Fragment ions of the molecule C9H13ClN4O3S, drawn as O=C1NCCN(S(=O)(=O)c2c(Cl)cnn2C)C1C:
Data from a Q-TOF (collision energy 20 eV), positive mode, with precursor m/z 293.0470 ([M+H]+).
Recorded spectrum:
BIG PEAKS [30-100%]: 265.053 | MID-SIZE PEAKS [5-30%]: 149.038,222.010,293.048 | SMALL PEAKS [0-5%]: 178.968
Collision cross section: 159.1
